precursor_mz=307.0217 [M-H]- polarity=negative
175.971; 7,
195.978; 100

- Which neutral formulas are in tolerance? C10H8ClF3N4O2 (+0.6 ppm), C18H6F2O3 (+1.5 ppm), C11H14FO5PS (+2.0 ppm), C11H17O4PS2 (-5.2 ppm), C12H8F4O5 (-5.9 ppm); 88 CHNOPSFCl formulas within 10 ppm
- Give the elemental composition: C10H8ClF3N4O2
- Main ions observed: 195.978 C6H2ClF3NO-, 175.971 C6HClF2NO-
- Compute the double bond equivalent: 7
- Predicted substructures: pyridine; trifluoromethyl; aryl chloride
- Structure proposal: Cn1nc(Cn2cc(C(F)(F)F)cc(Cl)c2=O)[nH]c1=O
- Instrument: Bruker timsTOF Pro 2
- Which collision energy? 40 eV
- Collision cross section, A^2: 161.5
